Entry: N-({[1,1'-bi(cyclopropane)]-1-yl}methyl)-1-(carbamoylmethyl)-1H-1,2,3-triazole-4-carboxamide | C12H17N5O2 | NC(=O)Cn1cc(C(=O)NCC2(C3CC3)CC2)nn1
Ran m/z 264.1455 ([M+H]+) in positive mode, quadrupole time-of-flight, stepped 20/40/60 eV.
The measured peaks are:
<pre>
95.086 <0.54> C7H11+
97.041 <1.00>
110.097 <0.19> C7H12N+
112.113 <0.81> C7H14N+
125.036 <0.64>
134.097 <0.21>
150.092 <0.15>
153.041 <0.26> C5H5N4O2+
170.068 <0.34> C5H8N5O2+
182.068 <0.21> C6H8N5O2+
191.119 <0.47>
264.146 <0.31> C12H18N5O2+
</pre>
